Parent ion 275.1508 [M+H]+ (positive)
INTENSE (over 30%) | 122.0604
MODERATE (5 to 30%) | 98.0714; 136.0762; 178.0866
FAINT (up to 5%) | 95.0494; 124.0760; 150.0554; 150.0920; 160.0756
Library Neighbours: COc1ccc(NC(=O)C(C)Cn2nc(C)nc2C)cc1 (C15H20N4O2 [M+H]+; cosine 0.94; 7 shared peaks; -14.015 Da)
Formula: C14H18N4O2
Smiles: COc1ccc(NC(=O)CCn2nc(C)nc2C)cc1
Name: 3-(3,5-dimethyl-1H-1,2,4-triazol-1-yl)-N-(4-methoxyphenyl)propanamide
Instrument: Bruker timsTOF Pro 2
Collision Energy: 40 eV
Ccs: 168.6
